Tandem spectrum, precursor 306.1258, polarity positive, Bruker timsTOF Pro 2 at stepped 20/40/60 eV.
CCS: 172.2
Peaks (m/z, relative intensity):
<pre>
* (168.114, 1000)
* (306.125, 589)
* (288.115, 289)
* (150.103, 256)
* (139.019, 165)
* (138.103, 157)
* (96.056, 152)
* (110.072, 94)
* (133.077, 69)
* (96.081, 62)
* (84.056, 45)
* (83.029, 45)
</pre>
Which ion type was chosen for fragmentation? [M+H]+
Give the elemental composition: C15H16FN3O3
2D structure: O=C(Nc1cc(C2CCOCC2)[nH]n1)c1cc(F)ccc1O
